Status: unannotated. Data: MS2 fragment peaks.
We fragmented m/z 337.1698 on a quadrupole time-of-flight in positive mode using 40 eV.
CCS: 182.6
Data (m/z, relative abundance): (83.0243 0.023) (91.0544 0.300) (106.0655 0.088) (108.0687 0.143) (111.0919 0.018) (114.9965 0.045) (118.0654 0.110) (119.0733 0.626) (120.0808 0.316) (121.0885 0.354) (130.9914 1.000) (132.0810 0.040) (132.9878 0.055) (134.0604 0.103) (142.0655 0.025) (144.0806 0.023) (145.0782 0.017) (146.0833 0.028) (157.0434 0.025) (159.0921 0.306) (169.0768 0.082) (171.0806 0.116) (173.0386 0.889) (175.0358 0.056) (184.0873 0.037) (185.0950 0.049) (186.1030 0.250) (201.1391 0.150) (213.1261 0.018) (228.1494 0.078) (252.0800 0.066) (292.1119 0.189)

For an [M+H]+ ion, the uncharged species has mass 337.1698 - 1.0073 = 336.1625 Da.
Mass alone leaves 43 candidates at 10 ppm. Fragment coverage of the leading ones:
C16H21F5N2 +0.1 ppm, 84%
C14H18F2N8 +0.8 ppm, 77%
C16H24N4O2S +1.6 ppm, 98%
C21H21FN2O -3.8 ppm, 78%
C17H25N2O3P +6.7 ppm, 81%
Alternative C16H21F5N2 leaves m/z 114.9965 unexplained; C16H24N4O2S annotates it as C3H3N2OS+.
C16H24N4O2S (+1.6 ppm, RDBE 7) gives the best fit to the product ions.
Peak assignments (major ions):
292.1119 C14H18N3O2S+, loss of dimethylamine or ethylamine (C2H7N)
130.9914 C3H3N2O2S+, loss of C13H22N2
121.0885 C8H11N+, loss of C8H14N3O2S
120.0808 C8H10N+, loss of C8H15N3O2S
119.0733 C8H9N+, loss of C8H16N3O2S
108.0687 C6H8N2+, loss of C10H17N2O2S
91.0544 C7H7+, loss of C9H18N4O2S; benzyl/tropylium
Pretty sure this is Cc1ccc(CN(C)C)cc1NS(=O)(=O)c1cnn(C(C)C)c1 - formula checks out as C16H24N4O2S.
